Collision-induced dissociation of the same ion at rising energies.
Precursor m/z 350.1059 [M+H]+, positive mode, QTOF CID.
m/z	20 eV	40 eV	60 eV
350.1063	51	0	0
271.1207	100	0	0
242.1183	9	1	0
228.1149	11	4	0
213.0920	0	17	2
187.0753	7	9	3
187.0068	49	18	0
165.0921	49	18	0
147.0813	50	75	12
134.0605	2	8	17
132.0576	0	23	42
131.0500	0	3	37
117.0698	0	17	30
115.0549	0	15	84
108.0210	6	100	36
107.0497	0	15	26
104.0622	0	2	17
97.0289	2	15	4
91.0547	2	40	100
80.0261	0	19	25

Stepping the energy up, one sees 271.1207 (C16H17NO3+) lose its lead to 91.0547 (C7H7+).
MolecularFormula: C17H19NO5S. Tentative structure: COc1ccc(C2(NC(=O)c3ccc(CS(C)(=O)=O)o3)CC2)cc1.
